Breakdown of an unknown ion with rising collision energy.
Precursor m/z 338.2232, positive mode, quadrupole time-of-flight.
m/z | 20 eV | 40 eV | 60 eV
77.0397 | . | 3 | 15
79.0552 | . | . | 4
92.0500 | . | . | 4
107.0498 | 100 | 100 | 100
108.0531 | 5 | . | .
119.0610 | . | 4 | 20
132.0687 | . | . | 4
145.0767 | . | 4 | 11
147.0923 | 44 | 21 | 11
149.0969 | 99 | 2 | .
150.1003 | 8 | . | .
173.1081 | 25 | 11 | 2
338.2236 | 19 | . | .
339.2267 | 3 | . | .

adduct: [M+H]+
formula: C21H27N3O
smiles: CCn1c(C(C)NCc2ccc(OC(C)C)cc2)nc2ccccc21
